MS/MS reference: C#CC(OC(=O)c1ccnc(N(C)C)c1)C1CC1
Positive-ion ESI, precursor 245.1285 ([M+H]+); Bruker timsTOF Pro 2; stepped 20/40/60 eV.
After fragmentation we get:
strong (>30%): 167.082 245.129
medium (5-30%): 123.032 124.040 151.051 152.058 165.066
weak (<5%): 77.039
CCS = 159.3
